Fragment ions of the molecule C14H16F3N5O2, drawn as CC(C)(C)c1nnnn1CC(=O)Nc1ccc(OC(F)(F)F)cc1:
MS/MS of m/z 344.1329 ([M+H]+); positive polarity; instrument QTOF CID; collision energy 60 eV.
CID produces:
abundant [above 30% of base peak] at m/z 190.0481 162.0295 104.0499 77.0387.
less abundant [5-30%] at m/z 175.0374 124.0564 121.0526 120.0450 109.0449 95.0294 93.0574 83.0291.
